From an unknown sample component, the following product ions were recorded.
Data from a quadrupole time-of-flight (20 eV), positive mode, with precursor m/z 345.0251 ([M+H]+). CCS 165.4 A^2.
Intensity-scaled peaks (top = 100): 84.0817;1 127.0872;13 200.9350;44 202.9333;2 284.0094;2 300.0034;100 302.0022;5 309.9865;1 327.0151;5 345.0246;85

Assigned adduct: [M+H]+. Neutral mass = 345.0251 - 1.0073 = 344.0178 Da.
Elemental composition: C13H14BrFN2O3, +1.9 ppm, RDBE 7.
Candidate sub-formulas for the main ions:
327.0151 C13H13BrFN2O2+, loss of water (H2O)
300.0034 C12H12BrFNO2+, loss of formamide (or NH3 + CO) (CH3NO)
200.9350 C7H3BrFO+, loss of C6H12N2O2
127.0872 C6H11N2O+, loss of C7H4BrFO2
Which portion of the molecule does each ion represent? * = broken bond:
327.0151 *C1(C(N)=O)CCCN(C(=O)c2ccc(Br)cc2F)C1
300.0034 *C1(O)CCCN(C(=O)c2ccc(Br)cc2F)C1
200.9350 *C(=O)c1ccc(Br)cc1F
127.0872 *N1CCCC(*)(C(N)=O)C1
The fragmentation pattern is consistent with NC(=O)C1(O)CCCN(C(=O)c2ccc(Br)cc2F)C1, formula C13H14BrFN2O3.
